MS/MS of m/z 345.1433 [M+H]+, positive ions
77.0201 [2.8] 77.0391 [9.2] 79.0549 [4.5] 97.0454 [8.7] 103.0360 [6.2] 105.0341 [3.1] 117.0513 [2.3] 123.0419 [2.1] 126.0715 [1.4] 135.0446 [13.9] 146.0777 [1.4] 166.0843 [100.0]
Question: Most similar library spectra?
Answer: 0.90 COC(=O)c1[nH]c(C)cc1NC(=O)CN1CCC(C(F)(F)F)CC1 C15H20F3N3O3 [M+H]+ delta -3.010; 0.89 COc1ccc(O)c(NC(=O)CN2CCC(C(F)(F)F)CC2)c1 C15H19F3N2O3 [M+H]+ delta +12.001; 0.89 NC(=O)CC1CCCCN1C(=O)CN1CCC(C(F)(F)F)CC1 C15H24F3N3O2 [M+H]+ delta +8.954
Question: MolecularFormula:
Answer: C16H19F3N2O3
Question: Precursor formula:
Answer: C16H20F3N2O3+
Question: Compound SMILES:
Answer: O=C(CN1CCC(C(F)(F)F)CC1)NCc1cccc2c1OCO2
Question: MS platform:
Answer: Bruker timsTOF Pro 2
Question: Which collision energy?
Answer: 60 eV
